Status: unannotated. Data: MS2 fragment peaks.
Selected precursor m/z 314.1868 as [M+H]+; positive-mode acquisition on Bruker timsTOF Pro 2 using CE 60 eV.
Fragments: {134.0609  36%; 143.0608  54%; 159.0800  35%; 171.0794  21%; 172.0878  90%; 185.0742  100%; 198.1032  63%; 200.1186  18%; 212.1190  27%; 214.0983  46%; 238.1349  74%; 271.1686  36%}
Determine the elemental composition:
C18H23N3O2
Which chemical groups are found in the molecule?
alcohol, methoxy, aniline nitrogen, benzene ring, piperidine, pyrimidine
Annotated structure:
COc1ccc(-c2nccc(N3CC(C)C(O)C(C)C3)n2)cc1
